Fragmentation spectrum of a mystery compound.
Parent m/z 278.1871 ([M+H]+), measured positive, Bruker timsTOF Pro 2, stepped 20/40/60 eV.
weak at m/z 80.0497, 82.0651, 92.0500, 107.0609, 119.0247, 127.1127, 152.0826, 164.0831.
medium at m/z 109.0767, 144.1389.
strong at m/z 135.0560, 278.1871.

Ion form [M+H]+; neutral M computed as 278.1871 - 1.0073 = 277.1798.
The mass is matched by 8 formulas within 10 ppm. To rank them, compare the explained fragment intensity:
C15H23N3O2 +2.9 ppm, 100%
C10H24ClN7 +6.0 ppm, 74%
C8H20FN9O +8.4 ppm, 23%
C8H23N9S +0.4 ppm, 18%
m/z 127.1127 unexplained by C10H24ClN7; explained by C15H23N3O2 as C8H15O+.
With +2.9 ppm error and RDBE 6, C15H23N3O2 fits the fragments better than the alternatives.
Assign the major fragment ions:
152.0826 C7H10N3O+, loss of C8H14O
144.1389 C8H18NO+, loss of C7H6N2O
135.0560 C7H7N2O+, loss of C8H17NO
109.0767 C6H9N2+, loss of C9H15NO2
92.0500 C6H6N+, loss of C9H18N2O2
Substructures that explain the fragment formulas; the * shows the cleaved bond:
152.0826 *NC(=O)Nc1cncc(C)c1
144.1389 *NCC1CCOC1C(C)C
135.0560 *C(=O)Nc1cncc(C)c1
109.0767 *Nc1cncc(C)c1
Pretty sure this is Cc1cncc(NC(=O)NCC2CCOC2C(C)C)c1 - formula checks out as C15H23N3O2.
